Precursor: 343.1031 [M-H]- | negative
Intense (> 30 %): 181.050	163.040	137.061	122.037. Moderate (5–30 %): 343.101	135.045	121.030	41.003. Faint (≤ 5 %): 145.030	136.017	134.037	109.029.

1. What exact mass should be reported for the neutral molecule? 344.1107
2. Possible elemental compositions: C15H20O9 (-1.0 ppm), C10H14F2N10S (+3.5 ppm), C16H16N4O5 (-4.9 ppm); 42 CHNOPSFCl formulas within 5 ppm
3. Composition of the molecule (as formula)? C15H20O9
4. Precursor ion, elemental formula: C15H19O9-
5. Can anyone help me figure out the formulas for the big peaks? 181.050 C9H9O4-; 163.040 C9H7O3-; 137.061 C8H9O2-; 122.037 C7H6O2-; 41.003 C2HO-
6. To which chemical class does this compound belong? Carbohydrates and carbohydrate conjugates
7. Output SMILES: O=C(O)CCc1cccc(O)c1OC1OC(CO)C(O)C(O)C1O
8. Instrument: Orbitrap ID-X, MSn scans merged into one pseudo-MS2
9. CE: NCE 20/30/40/60 merged
